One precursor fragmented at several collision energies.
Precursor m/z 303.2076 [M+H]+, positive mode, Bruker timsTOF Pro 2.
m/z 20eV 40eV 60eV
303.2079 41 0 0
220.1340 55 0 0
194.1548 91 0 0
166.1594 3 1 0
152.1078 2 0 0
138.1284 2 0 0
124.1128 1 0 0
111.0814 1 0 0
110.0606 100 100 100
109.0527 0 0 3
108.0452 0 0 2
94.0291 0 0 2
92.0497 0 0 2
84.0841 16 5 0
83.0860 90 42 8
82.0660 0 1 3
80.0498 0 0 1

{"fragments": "194.1548 C12H20NO+; 110.0606 C6H8NO+; 83.0860 C6H11+", "formula": "C18H26N2O2", "smiles": "Cc1cnccc1OC1CCN(C(=O)C(C)(C)C2CC2)CC1"}
